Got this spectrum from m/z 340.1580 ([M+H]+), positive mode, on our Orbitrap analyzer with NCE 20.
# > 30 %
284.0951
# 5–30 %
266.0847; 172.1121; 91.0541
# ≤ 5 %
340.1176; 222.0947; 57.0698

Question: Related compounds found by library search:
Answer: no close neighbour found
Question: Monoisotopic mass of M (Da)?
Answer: 339.1504
Question: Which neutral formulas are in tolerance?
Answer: C15H19F2N5O2 (+0.1 ppm), C7H21ClF3N9O (-0.7 ppm), C17H25NO4S (+0.9 ppm), C18H18FN5O (+3.5 ppm), C11H26N5O3PS (+3.9 ppm); 22 CHNOPSFCl formulas within 5 ppm
Question: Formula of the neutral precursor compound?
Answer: C17H25NO4S
Question: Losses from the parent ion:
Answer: C4H8 (butene) to 284.0951
Question: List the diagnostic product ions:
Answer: 91.0541 = benzyl/tropylium; 57.0698 = butyl cation
Question: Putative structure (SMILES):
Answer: CC(C)COC(=O)N1CCC(S(=O)(=O)Cc2ccccc2)CC1
